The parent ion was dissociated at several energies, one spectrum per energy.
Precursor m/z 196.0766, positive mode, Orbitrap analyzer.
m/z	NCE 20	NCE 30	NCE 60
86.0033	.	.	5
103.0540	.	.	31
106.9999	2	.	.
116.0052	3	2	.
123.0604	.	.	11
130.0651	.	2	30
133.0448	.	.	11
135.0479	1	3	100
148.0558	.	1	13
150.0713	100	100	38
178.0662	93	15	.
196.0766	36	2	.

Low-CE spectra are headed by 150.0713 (C9H9FN+); high-CE spectra are headed by 135.0479 (C8H6FN+).
Adduct: [M+H]+. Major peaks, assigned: 178.0662 C10H9FNO+; 150.0713 C9H9FN+; 148.0558 C9H7FN+; 135.0479 C8H6FN+; 133.0448 C9H6F+; 130.0651 C9H8N+; 123.0604 C8H8F+; 103.0540 C8H7+. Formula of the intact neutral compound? C10H10FNO2. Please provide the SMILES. c1cc2c(cc1F)CC(C(=O)O)CN2. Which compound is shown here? 6-fluoro-1,2,3,4-tetrahydroquinoline-3-carboxylic acid.
